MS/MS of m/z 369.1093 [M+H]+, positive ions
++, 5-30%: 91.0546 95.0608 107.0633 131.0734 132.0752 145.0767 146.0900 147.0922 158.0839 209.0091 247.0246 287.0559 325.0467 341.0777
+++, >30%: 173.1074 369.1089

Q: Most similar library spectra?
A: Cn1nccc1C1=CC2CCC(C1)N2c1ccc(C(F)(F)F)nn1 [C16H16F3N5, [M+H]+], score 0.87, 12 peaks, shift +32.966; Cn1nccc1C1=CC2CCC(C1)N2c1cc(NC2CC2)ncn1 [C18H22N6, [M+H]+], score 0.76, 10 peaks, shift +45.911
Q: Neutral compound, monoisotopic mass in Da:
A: 368.1016
Q: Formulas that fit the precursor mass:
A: C17H16ClF3N4 (+1.3 ppm), C19H22ClFO2S (+1.9 ppm), C12H24F3O5PS (-3.8 ppm), C10H19F3N2O9 (-6.1 ppm), C9H17ClF4N6O3 (+9.1 ppm); 134 CHNOPSFCl formulas within 10 ppm
Q: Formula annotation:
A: C17H16ClF3N4
Q: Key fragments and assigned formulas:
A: 247.0246 C10H7ClF3N2+, 173.1074 C11H13N2+, 147.0922 C9H11N2+, 145.0767 C9H9N2+, 91.0546 C7H7+
Q: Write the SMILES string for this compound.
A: Cn1nccc1C1=CC2CCC(C1)N2c1ncc(C(F)(F)F)cc1Cl
Q: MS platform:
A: Bruker timsTOF Pro 2
Q: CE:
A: 40 eV
Q: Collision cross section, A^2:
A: 183.9
